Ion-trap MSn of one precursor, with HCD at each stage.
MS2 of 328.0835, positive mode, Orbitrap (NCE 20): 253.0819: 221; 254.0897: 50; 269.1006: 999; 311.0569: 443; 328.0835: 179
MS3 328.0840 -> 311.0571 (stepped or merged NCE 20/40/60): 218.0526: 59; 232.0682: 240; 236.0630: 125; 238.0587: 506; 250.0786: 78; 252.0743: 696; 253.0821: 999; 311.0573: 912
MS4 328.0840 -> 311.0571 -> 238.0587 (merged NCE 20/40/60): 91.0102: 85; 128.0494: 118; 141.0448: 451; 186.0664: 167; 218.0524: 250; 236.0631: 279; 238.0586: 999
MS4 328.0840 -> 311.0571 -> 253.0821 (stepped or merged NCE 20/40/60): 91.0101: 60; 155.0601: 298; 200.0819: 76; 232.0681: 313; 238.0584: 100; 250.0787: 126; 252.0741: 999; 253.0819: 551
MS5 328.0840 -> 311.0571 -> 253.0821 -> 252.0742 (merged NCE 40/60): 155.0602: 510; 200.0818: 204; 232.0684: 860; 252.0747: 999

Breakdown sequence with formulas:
C13H13F3N5S+ -(H3N)-> C13H10F3N4S+ -(C2H3NS)-> C11H7F3N3+
C13H13F3N5S+ -(H3N)-> C13H10F3N4S+ -(CNS)-> C12H10F3N3+ -(H)-> C12H9F3N3+
{"adduct": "[M+H]+", "formula": "C13H12F3N5S", "name": "2-Thiosemicarbazido-6-(m-tolyl)-4-(trifluoromethyl)pyrimidine", "smiles": "Cc1cccc(-c2cc(C(F)(F)F)nc(NNC(N)=S)n2)c1"}
